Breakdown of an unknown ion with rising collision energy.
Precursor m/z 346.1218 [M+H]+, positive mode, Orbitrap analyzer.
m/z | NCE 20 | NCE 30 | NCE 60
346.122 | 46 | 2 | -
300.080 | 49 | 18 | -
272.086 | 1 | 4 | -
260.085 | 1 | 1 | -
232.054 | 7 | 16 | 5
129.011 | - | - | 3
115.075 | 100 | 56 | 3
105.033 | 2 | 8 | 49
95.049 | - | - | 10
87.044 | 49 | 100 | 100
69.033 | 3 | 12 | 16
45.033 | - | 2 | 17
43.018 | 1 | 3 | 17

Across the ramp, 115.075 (C6H11O2+) is the base peak at the low end and 87.044 (C4H7O2+) at the high end.
Q: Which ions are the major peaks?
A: 300.080 C15H14N3O2S+; 232.054 C11H10N3OS+; 115.075 C6H11O2+; 105.033 C7H5O+; 95.049 C6H7O+; 87.044 C4H7O2+; 69.033 C4H5O+; 45.033 C2H5O+
Q: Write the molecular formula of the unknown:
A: C17H19N3O3S
Q: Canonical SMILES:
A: CCOC(=O)CCCSc1ccc(NC(=O)c2ccccc2)nn1
